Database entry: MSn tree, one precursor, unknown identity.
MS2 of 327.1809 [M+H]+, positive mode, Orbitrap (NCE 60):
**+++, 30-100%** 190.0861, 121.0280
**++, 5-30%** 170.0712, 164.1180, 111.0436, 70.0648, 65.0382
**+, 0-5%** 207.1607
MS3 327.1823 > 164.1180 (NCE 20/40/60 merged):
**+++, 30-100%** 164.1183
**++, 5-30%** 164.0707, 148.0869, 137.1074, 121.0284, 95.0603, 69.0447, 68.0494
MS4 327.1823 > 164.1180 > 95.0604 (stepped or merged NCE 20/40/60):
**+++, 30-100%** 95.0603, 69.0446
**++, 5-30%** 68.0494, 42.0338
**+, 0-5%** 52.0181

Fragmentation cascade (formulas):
C18H23N4O2+ -(C9H9NO2)-> C9H14N3+ -(C4H7N)-> C5H7N2+
{"formula": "C18H22N4O2", "smiles": "CC(C)c1nccc(N2CCN(C(=O)c3cccc(O)c3)CC2)n1"}
